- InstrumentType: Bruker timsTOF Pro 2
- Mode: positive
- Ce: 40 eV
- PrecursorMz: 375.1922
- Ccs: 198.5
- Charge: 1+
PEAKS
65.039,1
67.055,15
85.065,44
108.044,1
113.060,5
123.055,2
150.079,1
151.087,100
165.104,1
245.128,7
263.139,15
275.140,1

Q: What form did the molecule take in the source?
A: [M+H]+
Q: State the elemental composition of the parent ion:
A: C20H27N2O5+
Q: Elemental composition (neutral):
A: C20H26N2O5
Q: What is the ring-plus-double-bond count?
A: 9
Q: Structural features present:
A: amide, benzene ring
Q: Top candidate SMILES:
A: O=C(Nc1cccc2c1OCCN2C(=O)C1CCOCC1)C1CCOCC1
